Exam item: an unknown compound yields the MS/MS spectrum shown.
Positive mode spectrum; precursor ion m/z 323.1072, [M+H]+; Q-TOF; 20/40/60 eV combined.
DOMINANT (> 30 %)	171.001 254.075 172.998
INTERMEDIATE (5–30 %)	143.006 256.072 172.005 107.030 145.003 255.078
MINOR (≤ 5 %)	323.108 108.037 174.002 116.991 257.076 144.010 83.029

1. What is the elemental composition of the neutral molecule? C15H16ClFN4O
2. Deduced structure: C1CCC(n2ccnn2)CN1C(=O)c1ccc(C)c(Cl)c1F
